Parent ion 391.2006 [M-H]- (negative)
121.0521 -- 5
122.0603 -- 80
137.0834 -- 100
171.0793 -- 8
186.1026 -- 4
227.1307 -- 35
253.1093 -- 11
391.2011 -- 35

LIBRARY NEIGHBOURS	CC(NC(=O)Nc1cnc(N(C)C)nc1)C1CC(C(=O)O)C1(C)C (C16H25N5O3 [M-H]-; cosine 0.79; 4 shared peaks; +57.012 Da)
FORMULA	C20H24N8O
PRECURSOR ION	C20H23N8O-
FRAGMENTS	253.1093 C14H13N4O-; 227.1307 C13H15N4-; 186.1026 C11H12N3-; 137.0834 C6H9N4-; 121.0521 C5H5N4-
SMILES	CN(C)c1ncc(NC(=O)NC2CCc3nnc(Cc4ccccc4)n3C2)cn1
INSTRUMENT	Bruker timsTOF Pro 2
COLLISION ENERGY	20/40/60 eV combined
CCS	202.2
